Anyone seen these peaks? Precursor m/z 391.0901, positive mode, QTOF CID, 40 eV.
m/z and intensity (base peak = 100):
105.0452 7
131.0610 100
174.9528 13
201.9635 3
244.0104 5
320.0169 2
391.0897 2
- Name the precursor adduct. [M+H]+
- What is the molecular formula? C17H18N4O3S2
- Candidate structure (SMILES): C1CCN(S(=O)(=O)c2ccsc2C(=O)NCc2cn3ccccc3n2)C1
